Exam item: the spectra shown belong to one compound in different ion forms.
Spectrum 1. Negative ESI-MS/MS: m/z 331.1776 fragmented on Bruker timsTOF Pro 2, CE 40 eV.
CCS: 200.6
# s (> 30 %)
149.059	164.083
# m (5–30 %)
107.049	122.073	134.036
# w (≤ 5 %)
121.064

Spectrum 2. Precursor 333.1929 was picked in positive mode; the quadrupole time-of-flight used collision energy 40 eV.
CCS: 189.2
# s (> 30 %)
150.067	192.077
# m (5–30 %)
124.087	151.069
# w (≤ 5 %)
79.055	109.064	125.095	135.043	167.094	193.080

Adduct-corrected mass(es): 332.1849 from 331.1776 as [M-H]-; 332.1856 from 333.1929 as [M+H]+.
FORMULA: C17H24N4O3
FRAGMENTS: from the [M-H]- precursor, 164.083 C8H10N3O-, 149.059 C9H9O2-, 134.036 C6H4N3O-, 122.073 C6H8N3-, 107.049 C7H7O-
SMILES: CC(=O)N(C)c1ccc(NC(=O)NC2CCCC3OCCC23)cn1
